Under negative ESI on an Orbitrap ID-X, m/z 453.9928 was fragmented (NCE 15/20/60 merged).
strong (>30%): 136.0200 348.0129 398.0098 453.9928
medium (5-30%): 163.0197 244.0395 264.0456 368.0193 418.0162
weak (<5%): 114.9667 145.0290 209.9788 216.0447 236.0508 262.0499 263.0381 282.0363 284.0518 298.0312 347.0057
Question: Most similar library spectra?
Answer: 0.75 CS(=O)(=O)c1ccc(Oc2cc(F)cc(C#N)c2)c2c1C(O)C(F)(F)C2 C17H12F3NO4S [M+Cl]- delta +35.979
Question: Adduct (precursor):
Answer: [M+Cl]-
Question: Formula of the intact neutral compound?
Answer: C17H10F5NO4S
Question: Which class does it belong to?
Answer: Ethers
Question: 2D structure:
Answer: N#Cc1cc(F)cc(Oc2ccc(S(=O)(=O)C(F)F)c3c2CC(F)(F)C3O)c1
Question: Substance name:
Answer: (Rac)-PT2399
